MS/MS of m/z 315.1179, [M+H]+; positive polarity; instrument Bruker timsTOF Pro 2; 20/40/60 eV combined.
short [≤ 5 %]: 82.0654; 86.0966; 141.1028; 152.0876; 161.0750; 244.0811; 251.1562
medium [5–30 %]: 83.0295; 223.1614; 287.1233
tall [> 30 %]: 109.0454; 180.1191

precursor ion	C14H20FN2O3S+
fragments	287.1233 C13H20FN2O2S+, 109.0454 C7H6F+
diagnostic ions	109.0454 = fluorobenzyl
formula	C14H19FN2O3S
rdbe	6
groups	lactam, sulfonamide, benzene ring, aryl fluoride
smiles	Fc1cccc(CS(=O)(=O)N2CCCNC(=O)C2CC)c1
